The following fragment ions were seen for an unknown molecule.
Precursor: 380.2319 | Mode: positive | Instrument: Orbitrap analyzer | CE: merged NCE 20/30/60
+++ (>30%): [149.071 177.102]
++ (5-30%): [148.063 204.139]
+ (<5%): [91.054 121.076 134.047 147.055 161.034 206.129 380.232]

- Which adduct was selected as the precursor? [M+H]+
- Give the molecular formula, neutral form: C23H29N3O2
- Resolved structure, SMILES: c1(N(C)CC)ccccc1NC(=O)N1CC2(CCOCC2)C1c1ccccc1
- Identity: N-{2-[ethyl(methyl)amino]phenyl}-1-phenyl-7-oxa-2-azaspiro[3.5]nonane-2-carboxamide
